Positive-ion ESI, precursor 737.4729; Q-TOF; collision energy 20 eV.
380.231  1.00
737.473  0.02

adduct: [2M+Na]+
formula: C21H31N3O2
precursor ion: C42H62N6NaO4+
